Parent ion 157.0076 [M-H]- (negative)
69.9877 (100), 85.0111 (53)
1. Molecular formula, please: C5H6N2O2S
2. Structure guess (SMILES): CCc1nnsc1C(=O)O
3. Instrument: Orbitrap ID-X
4. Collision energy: 60% (normalized)
